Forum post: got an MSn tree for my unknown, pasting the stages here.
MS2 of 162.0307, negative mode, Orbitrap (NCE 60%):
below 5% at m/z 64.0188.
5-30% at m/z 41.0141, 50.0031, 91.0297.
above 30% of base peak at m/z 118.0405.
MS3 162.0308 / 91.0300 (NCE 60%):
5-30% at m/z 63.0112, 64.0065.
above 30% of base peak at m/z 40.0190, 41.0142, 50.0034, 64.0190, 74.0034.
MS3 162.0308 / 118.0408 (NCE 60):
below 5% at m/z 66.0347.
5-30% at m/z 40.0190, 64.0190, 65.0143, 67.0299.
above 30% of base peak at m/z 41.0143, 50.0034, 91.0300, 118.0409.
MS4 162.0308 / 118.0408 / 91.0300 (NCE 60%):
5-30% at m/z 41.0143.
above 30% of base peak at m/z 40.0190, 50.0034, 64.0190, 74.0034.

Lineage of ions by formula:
C7H4N3O2-, minus CO2 gives C6H4N3-, minus CHN gives C5H3N2-
Q: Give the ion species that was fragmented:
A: [M-H]-
Q: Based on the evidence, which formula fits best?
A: C7H5N3O2
Q: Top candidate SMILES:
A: O=C(O)c1cnc2nc[nH]c2c1
Q: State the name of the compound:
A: 3H-IMIDAZO[4,5-B]PYRIDINE-6-CARBOXYLIC ACID
